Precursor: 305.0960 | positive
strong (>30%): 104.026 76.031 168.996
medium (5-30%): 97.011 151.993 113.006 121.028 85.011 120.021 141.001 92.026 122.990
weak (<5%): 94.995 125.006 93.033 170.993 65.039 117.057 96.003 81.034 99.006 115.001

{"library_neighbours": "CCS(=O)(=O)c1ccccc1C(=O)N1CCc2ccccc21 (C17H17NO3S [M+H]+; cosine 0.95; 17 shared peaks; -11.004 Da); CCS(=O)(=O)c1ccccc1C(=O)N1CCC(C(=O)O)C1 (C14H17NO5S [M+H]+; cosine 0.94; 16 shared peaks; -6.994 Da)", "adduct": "[M+H]+", "neutral_mass": "304.0882", "candidate_formulas": "C15H13F5O (+0.2 ppm), C15H14ClFN4 (-1.2 ppm), C15H16N2O3S (+1.8 ppm), C9H17N6O2PS (+5.2 ppm); 59 CHNOPSFCl formulas within 10 ppm", "formula": "C15H16N2O3S", "precursor_ion": "C15H17N2O3S+", "name": "2-(ethanesulfonyl)-N-methyl-N-(pyridin-2-yl)benzamide", "smiles": "CCS(=O)(=O)c1ccccc1C(=O)N(C)c1ccccn1", "instrument": "Bruker timsTOF Pro 2", "collision_energy": "60 eV", "ccs": "162.9"}
